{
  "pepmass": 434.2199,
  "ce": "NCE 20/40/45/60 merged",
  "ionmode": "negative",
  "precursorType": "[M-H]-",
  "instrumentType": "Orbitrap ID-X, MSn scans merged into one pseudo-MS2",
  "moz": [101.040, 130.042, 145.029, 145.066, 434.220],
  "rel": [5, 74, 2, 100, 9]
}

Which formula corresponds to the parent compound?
C24H29N5O3
Any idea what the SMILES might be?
CCc1ccc2occ(C(=O)NC3CCCN(c4cc(N5CCOCC5)ncn4)C3)c2c1
